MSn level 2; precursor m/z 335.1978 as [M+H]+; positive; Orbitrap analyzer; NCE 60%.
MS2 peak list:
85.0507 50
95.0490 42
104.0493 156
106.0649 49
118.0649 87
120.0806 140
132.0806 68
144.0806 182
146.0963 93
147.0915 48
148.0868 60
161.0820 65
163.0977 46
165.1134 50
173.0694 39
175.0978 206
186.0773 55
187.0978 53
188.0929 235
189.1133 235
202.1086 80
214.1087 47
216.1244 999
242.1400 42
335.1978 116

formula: C19H22N6
smiles: c1ccc(N2CCN(c3c4c(nc5ncnn35)CCCC4)CC2)cc1
